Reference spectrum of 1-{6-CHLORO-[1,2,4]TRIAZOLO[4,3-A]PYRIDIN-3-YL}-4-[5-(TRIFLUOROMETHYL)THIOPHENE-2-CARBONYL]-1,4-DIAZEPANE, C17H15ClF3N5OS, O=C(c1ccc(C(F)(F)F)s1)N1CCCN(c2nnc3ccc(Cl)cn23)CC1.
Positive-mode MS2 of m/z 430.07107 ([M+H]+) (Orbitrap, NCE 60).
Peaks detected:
strong (>30%): 178.97717 [C6H2F3OS+] 127.00532
medium (5-30%): 181.02754 [C7H6ClN4+] 92.03639
weak (<5%): 132.99162 [C5H3F2S+] 207.04324 [C9H8ClN4+] 90.01021 209.05904 [C9H10ClN4+] 82.02822 [C4H4NO+]
